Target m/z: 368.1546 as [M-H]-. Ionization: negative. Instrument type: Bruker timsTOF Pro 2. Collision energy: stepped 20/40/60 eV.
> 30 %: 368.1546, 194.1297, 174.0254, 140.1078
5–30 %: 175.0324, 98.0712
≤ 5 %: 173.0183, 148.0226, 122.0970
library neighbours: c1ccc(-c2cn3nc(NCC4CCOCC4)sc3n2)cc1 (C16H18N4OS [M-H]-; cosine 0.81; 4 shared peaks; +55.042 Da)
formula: C19H23N5OS
fragments: 140.1078 C8H14NO-, 122.0970 C8H12N-
smiles: CN(C)C(=O)C1(CNc2nn3cc(-c4ccccc4)nc3s2)CCCC1
